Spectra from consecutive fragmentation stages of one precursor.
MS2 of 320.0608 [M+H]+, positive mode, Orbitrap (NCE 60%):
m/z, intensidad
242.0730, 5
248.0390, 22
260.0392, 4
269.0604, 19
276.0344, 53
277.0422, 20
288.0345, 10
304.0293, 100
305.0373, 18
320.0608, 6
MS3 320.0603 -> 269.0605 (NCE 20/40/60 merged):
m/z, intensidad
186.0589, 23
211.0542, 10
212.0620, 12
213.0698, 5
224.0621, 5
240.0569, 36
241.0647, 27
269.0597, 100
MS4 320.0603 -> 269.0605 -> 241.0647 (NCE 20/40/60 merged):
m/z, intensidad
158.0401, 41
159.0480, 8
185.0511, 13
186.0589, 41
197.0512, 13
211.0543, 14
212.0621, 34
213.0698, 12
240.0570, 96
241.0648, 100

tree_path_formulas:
C15H12ClFN3O2+ -(CH4Cl)-> C14H8FN3O2+ -(CO)-> C13H8FN3O+
FORMULA	C15H11ClFN3O2
CLASS	Diazanaphthalenes / Benzodiazines
SMILES	COc1cc2ncnc(Nc3ccc(F)c(Cl)c3)c2cc1O
